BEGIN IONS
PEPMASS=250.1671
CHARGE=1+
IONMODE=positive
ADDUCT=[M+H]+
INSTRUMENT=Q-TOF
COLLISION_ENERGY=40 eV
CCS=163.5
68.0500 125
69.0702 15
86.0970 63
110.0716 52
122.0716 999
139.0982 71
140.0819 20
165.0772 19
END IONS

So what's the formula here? C12H19N5O. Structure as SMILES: CC1(C)CC1NC(=O)NCc1nc(C2CC2)n[nH]1.
